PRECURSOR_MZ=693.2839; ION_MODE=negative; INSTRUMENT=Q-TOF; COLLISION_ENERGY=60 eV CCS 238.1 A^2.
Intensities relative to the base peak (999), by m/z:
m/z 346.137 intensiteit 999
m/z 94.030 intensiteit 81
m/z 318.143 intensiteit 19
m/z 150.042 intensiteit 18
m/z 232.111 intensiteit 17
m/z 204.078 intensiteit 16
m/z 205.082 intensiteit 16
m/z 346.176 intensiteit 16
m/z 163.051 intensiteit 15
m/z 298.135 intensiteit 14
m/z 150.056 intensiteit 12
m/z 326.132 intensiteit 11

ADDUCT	[2M-H]-
NEUTRAL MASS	347.1445
FORMULA	C18H19F2N3O2
SMILES	CC(c1ccc(F)cc1F)N1CCN(C(=O)c2cccc(=O)[nH]2)CC1
